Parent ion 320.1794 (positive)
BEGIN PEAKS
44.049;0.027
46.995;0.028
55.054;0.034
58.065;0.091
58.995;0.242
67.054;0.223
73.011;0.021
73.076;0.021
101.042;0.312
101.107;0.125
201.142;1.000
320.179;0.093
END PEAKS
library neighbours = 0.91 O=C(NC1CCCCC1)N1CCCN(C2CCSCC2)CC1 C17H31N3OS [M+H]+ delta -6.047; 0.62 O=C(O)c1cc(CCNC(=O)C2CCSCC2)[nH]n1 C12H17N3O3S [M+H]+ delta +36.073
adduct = [M+H]+
neutral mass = 319.1718
formula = C17H25N3OS
precursor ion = C17H26N3OS+
groups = tertiary amine, urea, thioether, benzene ring
smiles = O=C(Nc1ccccc1)N1CCCN(C2CCSCC2)CC1
instrument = Orbitrap ID-X, MSn scans merged into one pseudo-MS2
collision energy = NCE 15/20/40/60 merged
